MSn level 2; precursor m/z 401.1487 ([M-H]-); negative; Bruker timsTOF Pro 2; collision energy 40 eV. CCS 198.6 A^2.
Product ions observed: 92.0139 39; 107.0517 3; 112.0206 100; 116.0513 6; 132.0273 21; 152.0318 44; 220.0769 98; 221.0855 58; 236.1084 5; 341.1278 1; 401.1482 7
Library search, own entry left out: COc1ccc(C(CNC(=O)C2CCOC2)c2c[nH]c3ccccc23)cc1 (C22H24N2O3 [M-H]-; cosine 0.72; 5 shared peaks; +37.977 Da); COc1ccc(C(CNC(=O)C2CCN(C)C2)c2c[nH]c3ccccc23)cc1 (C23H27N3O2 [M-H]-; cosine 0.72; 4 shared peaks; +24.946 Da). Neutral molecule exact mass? 402.1555. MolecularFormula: C22H21F3N2O2. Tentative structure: COc1ccc(C(CNC(=O)C2CC2C(F)(F)F)c2c[nH]c3ccccc23)cc1. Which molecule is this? (1R,2R)-N-[2-(1H-indol-3-yl)-2-(4-methoxyphenyl)ethyl]-2-(trifluoromethyl)cyclopropane-1-carboxamide.
